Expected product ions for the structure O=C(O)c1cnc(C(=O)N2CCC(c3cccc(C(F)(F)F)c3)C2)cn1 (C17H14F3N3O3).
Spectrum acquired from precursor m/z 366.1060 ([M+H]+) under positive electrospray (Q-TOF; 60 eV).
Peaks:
| m/z | rel. int. | ion |
|---|---|---|
| 67.030 | 33 |  |
| 79.030 | 34 |  |
| 95.025 | 67 |  |
| 107.025 | 22 |  |
| 109.044 | 30 | C7H6F+ |
| 123.019 | 96 | C5H3N2O2+ |
| 129.070 | 27 | C10H9+ |
| 130.078 | 27 |  |
| 159.042 | 100 | C8H6F3+ |
| 159.061 | 24 | C11H8F+ |
| 164.044 | 58 |  |
| 179.067 | 22 | C11H9F2+ |
CCS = 185.6
